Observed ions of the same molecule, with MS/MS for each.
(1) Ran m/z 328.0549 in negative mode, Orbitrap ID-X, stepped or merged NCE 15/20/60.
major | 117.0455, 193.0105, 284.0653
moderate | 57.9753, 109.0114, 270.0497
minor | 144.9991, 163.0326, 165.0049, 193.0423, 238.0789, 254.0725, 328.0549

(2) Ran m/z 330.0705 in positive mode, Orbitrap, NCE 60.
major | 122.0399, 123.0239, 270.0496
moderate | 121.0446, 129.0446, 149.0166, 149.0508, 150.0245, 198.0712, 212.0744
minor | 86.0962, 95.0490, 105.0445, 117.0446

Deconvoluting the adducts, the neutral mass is 329.0622 from 328.0549 as [M-H]-; 329.0632 from 330.0705 as [M+H]+.
What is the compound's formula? C16H12FN3O2S
Product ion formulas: from the [M-H]- precursor, 284.0653 C15H11FN3S-; 270.0497 C14H9FN3S-
Any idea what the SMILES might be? O=C(O)CSc1nnc(-c2ccc(F)cc2)n1-c1ccccc1
